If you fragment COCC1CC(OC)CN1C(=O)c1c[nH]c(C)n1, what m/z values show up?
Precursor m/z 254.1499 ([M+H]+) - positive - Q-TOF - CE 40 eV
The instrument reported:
71.0492 2 C4H7O+
80.0490 4 C5H6N+
81.0446 11 C4H5N2+
82.0651 19 C5H8N+
109.0399 100 C5H5N2O+
114.0916 16 C6H12NO+
146.1181 6 C7H16NO2+
